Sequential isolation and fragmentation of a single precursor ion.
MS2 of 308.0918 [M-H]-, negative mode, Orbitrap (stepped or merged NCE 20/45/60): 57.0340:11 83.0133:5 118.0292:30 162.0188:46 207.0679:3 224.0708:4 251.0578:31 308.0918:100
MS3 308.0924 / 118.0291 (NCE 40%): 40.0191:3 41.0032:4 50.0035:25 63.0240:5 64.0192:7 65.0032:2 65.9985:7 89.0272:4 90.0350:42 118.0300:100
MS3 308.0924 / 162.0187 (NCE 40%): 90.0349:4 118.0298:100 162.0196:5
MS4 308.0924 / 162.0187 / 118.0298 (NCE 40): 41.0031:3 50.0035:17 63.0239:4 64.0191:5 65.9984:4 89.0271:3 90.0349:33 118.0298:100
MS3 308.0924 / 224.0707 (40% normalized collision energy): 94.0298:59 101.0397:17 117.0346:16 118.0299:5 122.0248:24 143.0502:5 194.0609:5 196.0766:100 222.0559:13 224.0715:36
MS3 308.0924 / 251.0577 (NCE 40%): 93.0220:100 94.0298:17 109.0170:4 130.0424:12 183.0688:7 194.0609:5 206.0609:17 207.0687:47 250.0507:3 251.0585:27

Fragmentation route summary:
C18H14NO4-, minus C11H10O3 gives C7H4NO-
C18H14NO4-, minus C10H10O gives C8H4NO3-, minus CO2 gives C7H4NO-
C18H14NO4-, minus C4H4O2 gives C14H10NO2-
C18H14NO4-, minus C3H5O gives C15H9NO3-
Question: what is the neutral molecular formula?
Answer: C18H15NO4
Question: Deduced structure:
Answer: CC(=O)CC(c1ccccc1)c1c(O)c2ncccc2oc1=O
